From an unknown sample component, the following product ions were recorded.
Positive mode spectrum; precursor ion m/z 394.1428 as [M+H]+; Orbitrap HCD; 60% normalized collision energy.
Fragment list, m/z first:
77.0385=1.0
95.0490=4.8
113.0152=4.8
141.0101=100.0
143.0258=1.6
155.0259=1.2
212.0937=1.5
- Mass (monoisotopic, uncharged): 393.1356
- Determine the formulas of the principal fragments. 141.0101 C7H6ClO+; 113.0152 C6H6Cl+
- What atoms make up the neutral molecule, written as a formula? C21H20ClN5O
- DBE: 14
- Moieties: benzene ring; pyrimidine; aryl chloride
- Translate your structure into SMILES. CC(C)Oc1cc(Cl)ccc1CNc1cc(-c2ccccc2)nc2ncnn12
